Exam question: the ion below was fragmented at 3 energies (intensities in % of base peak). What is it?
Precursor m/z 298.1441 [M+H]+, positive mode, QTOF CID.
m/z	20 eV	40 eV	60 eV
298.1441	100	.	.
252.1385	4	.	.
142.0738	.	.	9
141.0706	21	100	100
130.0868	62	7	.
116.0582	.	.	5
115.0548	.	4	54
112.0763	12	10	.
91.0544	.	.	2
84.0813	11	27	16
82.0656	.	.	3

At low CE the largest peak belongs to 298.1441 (C18H20NO3+); by high CE, 141.0706 (C11H9+) is largest.
{"fragments": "141.0706 C11H9+, 130.0868 C6H12NO2+, 112.0763 C6H10NO+, 84.0813 C5H10N+", "formula": "C18H19NO3", "smiles": "CC1(C(=O)O)CCN(C(=O)Cc2cccc3ccccc23)C1", "name": "3-methyl-1-[2-(naphthalen-1-yl)acetyl]pyrrolidine-3-carboxylic acid"}
